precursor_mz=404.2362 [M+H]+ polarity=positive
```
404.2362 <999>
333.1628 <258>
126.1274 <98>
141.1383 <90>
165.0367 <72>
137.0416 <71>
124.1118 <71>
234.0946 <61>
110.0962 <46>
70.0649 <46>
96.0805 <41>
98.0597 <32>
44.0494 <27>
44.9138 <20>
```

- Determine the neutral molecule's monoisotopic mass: 403.2293
- So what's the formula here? C22H33N3O2S
- Assign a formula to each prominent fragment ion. 333.1628 C18H25N2O2S+; 141.1383 C8H17N2+; 126.1274 C8H16N+
- Any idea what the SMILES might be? C1CC(CCNC(=O)C2CCc3sc(C(=O)N4CCCC4)cc3C2)CCN1C
- Instrument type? Orbitrap ID-X
- Energy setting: NCE 20/60 merged
